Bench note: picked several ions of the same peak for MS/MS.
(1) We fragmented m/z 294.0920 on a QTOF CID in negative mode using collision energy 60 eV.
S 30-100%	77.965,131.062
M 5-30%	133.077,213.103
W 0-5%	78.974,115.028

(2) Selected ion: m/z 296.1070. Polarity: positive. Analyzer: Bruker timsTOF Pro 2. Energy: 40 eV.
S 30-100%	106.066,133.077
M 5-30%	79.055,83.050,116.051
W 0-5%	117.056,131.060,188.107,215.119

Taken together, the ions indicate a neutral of 295.0993 from 294.0920 as [M-H]-; 295.0997 from 296.1070 as [M+H]+.
Determine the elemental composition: C13H17N3O3S. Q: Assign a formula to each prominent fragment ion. from the [M+H]+ precursor, 188.107 C12H14NO+; 133.077 C8H9N2+; 131.060 C8H7N2+; 106.066 C7H8N+; 83.050 C5H7O+. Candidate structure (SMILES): CC1CC1C(=O)Nc1ccc2c(c1)N(S(N)(=O)=O)CC2.
